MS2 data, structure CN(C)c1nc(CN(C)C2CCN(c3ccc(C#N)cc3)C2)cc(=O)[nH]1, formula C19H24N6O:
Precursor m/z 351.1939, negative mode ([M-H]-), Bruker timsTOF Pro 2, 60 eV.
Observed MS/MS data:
# Strong
151.075, 136.052 [C6H6N3O-]
# Medium
107.025 [C5H3N2O-], 117.046 [C7H5N2-], 109.041 [C5H5N2O-], 122.049, 123.056 [C6H7N2O-], 138.067 [C6H8N3O-]
# Weak
181.112 [C8H13N4O-]
Ion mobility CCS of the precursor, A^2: 194.9
